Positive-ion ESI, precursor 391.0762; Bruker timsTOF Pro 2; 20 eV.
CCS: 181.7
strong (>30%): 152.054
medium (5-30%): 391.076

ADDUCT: [M+H]+
FORMULA: C16H17F3N2O2S2
GROUPS: sulfonamide, benzene ring, thiazole, trifluoromethyl
SMILES: O=S(=O)(NC1(c2nccs2)CCCC1)c1ccc(CC(F)(F)F)cc1
